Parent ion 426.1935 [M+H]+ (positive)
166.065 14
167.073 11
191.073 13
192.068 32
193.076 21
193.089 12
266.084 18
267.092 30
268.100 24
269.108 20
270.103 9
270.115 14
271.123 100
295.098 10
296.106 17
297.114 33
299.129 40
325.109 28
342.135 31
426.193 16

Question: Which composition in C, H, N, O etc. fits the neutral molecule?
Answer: C25H23N5O2
Question: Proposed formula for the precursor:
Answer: C25H24N5O2+
Question: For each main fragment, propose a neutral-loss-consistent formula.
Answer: 299.129 C19H15N4+; 297.114 C19H13N4+; 192.068 C13H8N2+
Question: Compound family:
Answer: Organoheterocyclic compounds > Pyridines and derivatives > Phenylpyridines
Question: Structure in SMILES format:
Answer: O=C(NC1CCOCC1)c1ccc(-c2cc(-c3cn[nH]c3-c3ccccn3)ccn2)cc1
Question: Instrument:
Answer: Orbitrap ID-X, MSn scans merged into one pseudo-MS2
Question: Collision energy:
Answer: merged NCE 20/40/60
